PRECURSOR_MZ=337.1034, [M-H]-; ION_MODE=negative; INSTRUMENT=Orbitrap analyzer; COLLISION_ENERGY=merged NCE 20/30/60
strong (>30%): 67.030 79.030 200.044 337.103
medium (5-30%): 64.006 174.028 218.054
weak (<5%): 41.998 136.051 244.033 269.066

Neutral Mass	338.1103
Fragments	200.044 C8H5F3N3-; 79.030 C4H3N2-; 67.030 C3H3N2-
Formula	C14H13F3N6O
Rdbe	10
Groups	amide, pyridine, pyrazole, trifluoromethyl
Smiles	Cn1nc(C(F)(F)F)c2cc(C(=O)NCCn3cccn3)cnc21
